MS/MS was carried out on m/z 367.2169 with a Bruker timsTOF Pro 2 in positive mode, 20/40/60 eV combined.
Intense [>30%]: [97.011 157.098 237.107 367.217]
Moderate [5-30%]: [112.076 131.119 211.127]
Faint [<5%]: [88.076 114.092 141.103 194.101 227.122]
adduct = [M+H]+
candidate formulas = C18H30N4O2S (+1.8 ppm), C22H32ClFO (-8.1 ppm), C16H29F3N4S (+8.5 ppm), C23H30N2S (-9.1 ppm); 38 CHNOPSFCl formulas within 10 ppm
formula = C18H30N4O2S
smiles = CN1CCOC(CNC(=O)NCC2CCN(Cc3cccs3)CC2)C1
